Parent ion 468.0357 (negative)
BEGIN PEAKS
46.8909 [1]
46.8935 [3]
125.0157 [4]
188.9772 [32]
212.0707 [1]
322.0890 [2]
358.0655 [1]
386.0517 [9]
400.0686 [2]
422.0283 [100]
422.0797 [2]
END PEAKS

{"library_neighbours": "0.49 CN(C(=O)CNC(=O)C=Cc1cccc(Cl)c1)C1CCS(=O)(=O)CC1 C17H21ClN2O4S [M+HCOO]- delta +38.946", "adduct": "[M+HCOO]-", "neutral_mass": "423.0366", "formula": "C19H18ClNO4S2", "precursor_ion": "C20H19ClNO6S2-", "fragments": "422.0283 C19H17ClNO4S2-, 386.0517 C19H16NO4S2-, 125.0157 C7H6Cl-", "smiles": "O=C(NCCc1cccs1)c1ccc(CS(=O)(=O)Cc2ccccc2Cl)o1", "instrument": "Orbitrap ID-X", "collision_energy": "15% (normalized)"}
